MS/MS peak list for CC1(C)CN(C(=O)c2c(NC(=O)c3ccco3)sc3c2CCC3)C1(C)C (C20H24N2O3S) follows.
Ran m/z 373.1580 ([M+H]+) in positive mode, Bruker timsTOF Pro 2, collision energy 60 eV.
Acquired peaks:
{"Mz": [95.0135,192.0122,260.0384], "abundance": [1.00,0.09,0.06], "annotation": ["C5H3O2+","C9H6NO2S+","C13H10NO3S+"]}
